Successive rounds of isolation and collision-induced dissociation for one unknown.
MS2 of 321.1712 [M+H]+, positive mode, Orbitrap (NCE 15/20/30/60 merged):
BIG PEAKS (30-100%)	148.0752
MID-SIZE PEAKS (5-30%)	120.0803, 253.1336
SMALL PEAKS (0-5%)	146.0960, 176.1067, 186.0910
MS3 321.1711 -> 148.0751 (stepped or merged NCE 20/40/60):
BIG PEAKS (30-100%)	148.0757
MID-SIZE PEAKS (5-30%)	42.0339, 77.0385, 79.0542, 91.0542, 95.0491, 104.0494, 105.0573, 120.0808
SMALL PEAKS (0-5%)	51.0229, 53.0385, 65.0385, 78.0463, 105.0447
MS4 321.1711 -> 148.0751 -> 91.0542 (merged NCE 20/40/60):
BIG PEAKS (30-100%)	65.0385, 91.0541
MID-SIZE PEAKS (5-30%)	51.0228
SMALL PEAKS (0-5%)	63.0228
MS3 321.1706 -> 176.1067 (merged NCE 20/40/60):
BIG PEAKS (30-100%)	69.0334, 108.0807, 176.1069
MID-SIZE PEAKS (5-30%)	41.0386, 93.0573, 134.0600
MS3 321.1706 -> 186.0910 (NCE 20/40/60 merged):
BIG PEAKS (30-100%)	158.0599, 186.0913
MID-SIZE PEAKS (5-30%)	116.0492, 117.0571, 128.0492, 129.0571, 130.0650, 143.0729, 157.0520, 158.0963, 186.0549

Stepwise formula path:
C19H21N4O+ -(C10H11N3)-> C9H10NO+ -(C2H3NO)-> C7H7+
1. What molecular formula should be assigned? C19H20N4O
2. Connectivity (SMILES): CN(C)c1ccc(C(=O)Nc2ccc(Cn3ccnc3)cc2)cc1
